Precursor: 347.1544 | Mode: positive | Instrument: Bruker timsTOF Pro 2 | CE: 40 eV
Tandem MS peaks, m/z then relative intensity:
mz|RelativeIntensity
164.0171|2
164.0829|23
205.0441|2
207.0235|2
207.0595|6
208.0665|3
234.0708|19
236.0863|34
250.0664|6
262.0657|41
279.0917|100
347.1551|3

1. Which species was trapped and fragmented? [M+H]+
2. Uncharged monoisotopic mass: 346.1463
3. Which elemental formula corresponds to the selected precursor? C17H23N4O2S+
4. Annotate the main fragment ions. 279.0917 C12H15N4O2S+, 262.0657 C12H12N3O2S+, 236.0863 C11H14N3OS+
5. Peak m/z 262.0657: C12H12N3O2S+
6. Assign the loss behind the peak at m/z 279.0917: C5H8
7. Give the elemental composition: C17H22N4O2S
8. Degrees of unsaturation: 9
9. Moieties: amide; thiazole
10. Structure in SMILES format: CC(NC(=O)c1sc(-c2c(C)c(C)nn(C)c2=O)nc1C)C1CC1
